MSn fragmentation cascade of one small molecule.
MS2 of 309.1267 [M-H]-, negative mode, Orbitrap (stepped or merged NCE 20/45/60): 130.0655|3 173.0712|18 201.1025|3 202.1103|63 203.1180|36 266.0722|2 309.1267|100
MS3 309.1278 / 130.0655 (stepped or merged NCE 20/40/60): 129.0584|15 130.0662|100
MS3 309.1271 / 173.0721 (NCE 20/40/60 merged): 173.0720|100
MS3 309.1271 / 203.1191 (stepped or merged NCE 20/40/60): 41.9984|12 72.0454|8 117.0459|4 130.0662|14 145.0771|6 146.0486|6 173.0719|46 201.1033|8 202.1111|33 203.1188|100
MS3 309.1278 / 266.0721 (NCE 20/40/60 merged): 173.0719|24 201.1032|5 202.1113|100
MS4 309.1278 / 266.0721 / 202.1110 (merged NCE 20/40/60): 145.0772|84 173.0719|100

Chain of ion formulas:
C15H21N2O3S-, minus C6H13NO3S gives C9H8N-
C15H21N2O3S-, minus C5H12O2S gives C10H9N2O-
C15H21N2O3S-, minus C3H6O2S gives C12H15N2O-
C15H21N2O3S-, minus C3H7 gives C12H14N2O3S-, minus O2S gives C12H14N2O-
{"formula": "C15H22N2O3S", "smiles": "CCC(=O)N1CCCc2cc(NS(=O)(=O)C(C)C)ccc21"}
